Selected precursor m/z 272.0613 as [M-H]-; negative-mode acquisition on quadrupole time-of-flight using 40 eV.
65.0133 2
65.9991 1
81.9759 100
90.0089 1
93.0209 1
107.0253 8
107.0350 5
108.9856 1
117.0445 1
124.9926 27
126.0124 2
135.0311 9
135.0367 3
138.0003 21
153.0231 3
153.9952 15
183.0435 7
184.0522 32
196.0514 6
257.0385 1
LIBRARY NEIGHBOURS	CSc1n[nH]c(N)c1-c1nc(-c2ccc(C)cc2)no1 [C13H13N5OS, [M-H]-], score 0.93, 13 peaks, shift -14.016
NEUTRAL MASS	273.0684
CANDIDATE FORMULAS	C12H11N5OS (+0.5 ppm), C11H13ClFN3O2 (+2.0 ppm), C9H18ClFNO3P (-4.1 ppm), C8H11N5O6 (-8.6 ppm); 31 CHNOPSFCl formulas within 10 ppm
FORMULA	C12H11N5OS
GROUPS	thioether, benzene ring, pyrazole
SMILES	c1ccc(-c2noc(-c3c(SC)n[nH]c3N)n2)cc1
NAME	3-(methylsulfanyl)-4-(3-phenyl-1,2,4-oxadiazol-5-yl)-1H-pyrazol-5-amine
